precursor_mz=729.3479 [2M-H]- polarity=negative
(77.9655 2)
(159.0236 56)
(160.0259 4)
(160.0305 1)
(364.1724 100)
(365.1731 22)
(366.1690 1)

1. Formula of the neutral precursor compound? C18H27N3O3S
2. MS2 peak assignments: 159.0236 C5H7N2O2S-
3. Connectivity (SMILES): Cn1cc(S(N)(=O)=O)cc1C(=O)NCCC12CC3CC(CC(C3)C1)C2
4. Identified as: N-[2-(adamantan-1-yl)ethyl]-1-methyl-4-sulfamoyl-1H-pyrrole-2-carboxamide
5. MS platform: Bruker timsTOF Pro 2
6. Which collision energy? 60 eV
7. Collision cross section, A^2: 256.2
